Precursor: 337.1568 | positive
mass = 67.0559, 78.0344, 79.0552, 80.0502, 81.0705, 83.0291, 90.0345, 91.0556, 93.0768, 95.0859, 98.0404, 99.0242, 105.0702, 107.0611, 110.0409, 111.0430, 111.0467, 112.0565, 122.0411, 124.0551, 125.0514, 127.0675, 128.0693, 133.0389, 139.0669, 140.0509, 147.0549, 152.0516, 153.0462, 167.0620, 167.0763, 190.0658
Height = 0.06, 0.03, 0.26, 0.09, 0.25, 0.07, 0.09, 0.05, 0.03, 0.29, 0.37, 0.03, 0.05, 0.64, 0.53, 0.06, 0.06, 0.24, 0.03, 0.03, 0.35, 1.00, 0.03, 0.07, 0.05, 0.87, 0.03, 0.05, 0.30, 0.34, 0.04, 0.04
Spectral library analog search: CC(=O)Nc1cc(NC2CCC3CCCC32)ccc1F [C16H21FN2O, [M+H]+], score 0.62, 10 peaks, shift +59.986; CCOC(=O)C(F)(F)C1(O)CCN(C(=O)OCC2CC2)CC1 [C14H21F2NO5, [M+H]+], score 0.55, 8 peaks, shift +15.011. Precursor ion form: [M+H]+. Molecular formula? C17H21FN2O4. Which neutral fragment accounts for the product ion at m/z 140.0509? C10H15NO3. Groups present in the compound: carboxylic acid; amide; benzene ring; aryl fluoride. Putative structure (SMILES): CC(=O)Nc1cc(NC(=O)CC2(C(=O)O)CCCCC2)ccc1F. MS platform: Bruker timsTOF Pro 2. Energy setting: 60 eV. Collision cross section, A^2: 182.8.
